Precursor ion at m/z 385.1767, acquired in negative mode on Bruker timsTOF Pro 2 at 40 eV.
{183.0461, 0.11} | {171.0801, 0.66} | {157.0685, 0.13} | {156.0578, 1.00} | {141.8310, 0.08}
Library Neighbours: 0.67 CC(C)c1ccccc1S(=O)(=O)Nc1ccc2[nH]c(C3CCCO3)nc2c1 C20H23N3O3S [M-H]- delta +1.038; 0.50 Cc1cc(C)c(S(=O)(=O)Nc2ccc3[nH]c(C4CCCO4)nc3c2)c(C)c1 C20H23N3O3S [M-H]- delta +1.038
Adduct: [M+HCOO]-
Neutral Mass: 340.1787
Formula: C20H24N2O3
Fragments: 183.0461 C12H7O2-; 157.0685 C11H9O-; 156.0578 C11H8O-
Smiles: COc1ccc2cccc(CC(=O)NC3CCCC(C(N)=O)C3)c2c1
